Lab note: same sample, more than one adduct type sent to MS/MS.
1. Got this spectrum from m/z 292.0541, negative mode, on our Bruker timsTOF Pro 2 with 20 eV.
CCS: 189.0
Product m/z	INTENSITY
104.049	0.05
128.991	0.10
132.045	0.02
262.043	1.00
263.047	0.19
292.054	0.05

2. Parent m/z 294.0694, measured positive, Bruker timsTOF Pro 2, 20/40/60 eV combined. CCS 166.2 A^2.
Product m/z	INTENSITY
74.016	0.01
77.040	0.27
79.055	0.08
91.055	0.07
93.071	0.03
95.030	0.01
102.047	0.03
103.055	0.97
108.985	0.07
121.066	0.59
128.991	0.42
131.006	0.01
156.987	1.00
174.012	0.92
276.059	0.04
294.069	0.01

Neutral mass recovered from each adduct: 293.0614 from 292.0541 as [M-H]-; 293.0621 from 294.0694 as [M+H]+.
{"formula": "C15H13ClFNO2", "fragments": "from the [M+H]+ precursor, 276.059 C15H12ClFNO+, 174.012 C7H6ClFNO+, 156.987 C7H3ClFO+, 128.991 C6H3ClF+, 108.985 C6H2Cl+", "smiles": "O=C(NC(CO)c1ccccc1)c1ccc(F)c(Cl)c1"}
